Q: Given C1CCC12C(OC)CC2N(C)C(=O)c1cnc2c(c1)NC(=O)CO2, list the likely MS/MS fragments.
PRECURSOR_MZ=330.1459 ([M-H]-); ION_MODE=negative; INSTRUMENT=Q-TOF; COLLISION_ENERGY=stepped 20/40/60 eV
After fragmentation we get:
118.017/7 [C6H2N2O-] | 120.033/13 [C6H4N2O-] | 148.028/7 [C7H4N2O2-] | 202.062/8 [C10H8N3O2-]
204.078/23 [C10H10N3O2-] | 232.073/12 [C11H10N3O3-] | 302.151/12 [C16H20N3O3-] | 330.146/100 [C17H20N3O4-]
